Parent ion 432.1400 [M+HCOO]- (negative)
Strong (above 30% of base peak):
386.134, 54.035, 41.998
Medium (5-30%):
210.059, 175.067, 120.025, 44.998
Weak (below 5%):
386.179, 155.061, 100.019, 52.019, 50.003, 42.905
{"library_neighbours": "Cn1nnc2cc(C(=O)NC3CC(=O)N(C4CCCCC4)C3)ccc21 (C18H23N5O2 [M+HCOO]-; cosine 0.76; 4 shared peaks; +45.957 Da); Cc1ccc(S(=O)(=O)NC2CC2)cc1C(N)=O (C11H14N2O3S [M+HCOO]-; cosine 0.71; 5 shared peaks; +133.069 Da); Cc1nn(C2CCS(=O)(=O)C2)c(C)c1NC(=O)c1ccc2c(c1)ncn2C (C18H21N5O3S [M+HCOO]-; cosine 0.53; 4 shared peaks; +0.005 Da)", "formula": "C20H22FN3O2S", "groups": "amide, alcohol, benzene ring, thiophene, pyrazole, aryl fluoride", "smiles": "C(CC(CCO)c1cccs1)NC(=O)c1cc(-c2ccc(F)cc2)nn1C", "instrument": "Orbitrap ID-X, MSn scans merged into one pseudo-MS2", "collision_energy": "NCE 15/20/40/60 merged"}
